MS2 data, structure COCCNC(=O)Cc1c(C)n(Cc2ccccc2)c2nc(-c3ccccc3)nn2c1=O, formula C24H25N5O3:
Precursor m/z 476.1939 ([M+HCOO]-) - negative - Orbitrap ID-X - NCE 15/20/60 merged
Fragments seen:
{"m_z": [44.9978, 158.0599, 159.0676, 169.0520, 238.0869, 247.1000, 249.1149, 265.0746, 298.1089, 339.1360, 430.1893], "relInt": [17, 98, 22, 13, 13, 4, 64, 3, 8, 4, 100], "annotation": ["", "", "", "", "", "", "", "", "", "", "C24H24N5O3-"]}
